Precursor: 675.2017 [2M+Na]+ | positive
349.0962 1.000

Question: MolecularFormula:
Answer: C18H15FN2O3
Question: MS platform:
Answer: Bruker timsTOF Pro 2
Question: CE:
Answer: 20 eV
Question: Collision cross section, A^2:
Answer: 234.1
